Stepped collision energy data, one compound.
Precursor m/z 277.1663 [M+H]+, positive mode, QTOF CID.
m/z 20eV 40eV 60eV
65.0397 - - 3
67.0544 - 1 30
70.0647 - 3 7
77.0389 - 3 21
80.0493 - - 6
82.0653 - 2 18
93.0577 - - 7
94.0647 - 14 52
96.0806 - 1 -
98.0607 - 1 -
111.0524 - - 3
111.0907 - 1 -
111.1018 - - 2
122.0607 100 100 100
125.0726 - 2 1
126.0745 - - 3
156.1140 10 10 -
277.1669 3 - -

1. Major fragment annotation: 156.1140 C7H14N3O+, 122.0607 C7H8NO+, 94.0647 C6H8N+, 82.0653 C5H8N+, 77.0389 C6H5+, 67.0544 C5H7+
2. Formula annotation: C14H20N4O2
3. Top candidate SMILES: C12CN(C(=O)c3[nH]c(C)cc3C)CCC1N(C)C(=O)N2
